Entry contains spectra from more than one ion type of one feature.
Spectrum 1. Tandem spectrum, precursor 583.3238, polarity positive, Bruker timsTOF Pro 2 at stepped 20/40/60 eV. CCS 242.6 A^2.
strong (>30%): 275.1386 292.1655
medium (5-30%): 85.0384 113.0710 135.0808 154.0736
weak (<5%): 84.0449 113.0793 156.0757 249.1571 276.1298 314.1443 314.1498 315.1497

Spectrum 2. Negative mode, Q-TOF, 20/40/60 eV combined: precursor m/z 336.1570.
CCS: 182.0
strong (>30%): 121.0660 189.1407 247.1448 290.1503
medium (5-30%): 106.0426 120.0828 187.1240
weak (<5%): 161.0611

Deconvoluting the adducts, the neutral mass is 291.1583 from 583.3238 as [2M+H]+; 291.1588 from 336.1570 as [M+HCOO]-.
Formula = C15H21N3O3
Fragments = from the [2M+H]+ precursor, 292.1655 C15H22N3O3+; 275.1386 C15H19N2O3+; 135.0808 C9H11O+; 113.0710 C5H9N2O+; 85.0384 C3H5N2O+
Smiles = CCc1ccc(OCC(=O)NC2CCN(C(N)=O)C2)cc1
Name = 3-[2-(4-ethylphenoxy)acetamido]pyrrolidine-1-carboxamide
